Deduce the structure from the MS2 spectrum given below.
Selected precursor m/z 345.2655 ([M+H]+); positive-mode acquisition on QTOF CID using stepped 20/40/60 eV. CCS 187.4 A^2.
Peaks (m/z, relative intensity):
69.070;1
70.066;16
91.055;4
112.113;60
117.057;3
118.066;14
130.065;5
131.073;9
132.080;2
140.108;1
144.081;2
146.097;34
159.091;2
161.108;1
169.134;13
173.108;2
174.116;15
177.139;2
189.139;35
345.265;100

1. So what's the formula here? C20H32N4O
2. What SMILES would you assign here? CC1CCN(CC(=O)NCc2ccccc2N2CCN(C)CC2)CC1
